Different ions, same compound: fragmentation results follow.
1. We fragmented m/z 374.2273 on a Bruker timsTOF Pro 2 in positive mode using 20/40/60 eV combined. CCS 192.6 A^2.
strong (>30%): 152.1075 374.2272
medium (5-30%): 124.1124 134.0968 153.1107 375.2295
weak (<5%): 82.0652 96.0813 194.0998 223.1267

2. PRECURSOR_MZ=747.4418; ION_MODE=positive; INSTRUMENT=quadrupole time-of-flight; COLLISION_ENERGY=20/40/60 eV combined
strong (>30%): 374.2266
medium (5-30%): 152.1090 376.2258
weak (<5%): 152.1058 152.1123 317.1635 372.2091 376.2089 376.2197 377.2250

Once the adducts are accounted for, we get 373.2200 from 374.2273 as [M+H]+, 373.2173 from 747.4418 as [2M+H]+.
What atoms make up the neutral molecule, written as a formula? C21H31N3OS
Top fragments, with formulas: from the [M+H]+ precursor, 194.0998 C11H16NS+; 152.1075 C9H14NO+; 134.0968 C9H12N+; 124.1124 C8H14N+; 96.0813 C6H10N+
Molecular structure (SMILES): O=C(C1CCN(C2CC2)CC1)N1CCCC(c2nc3c(s2)CCCC3)C1
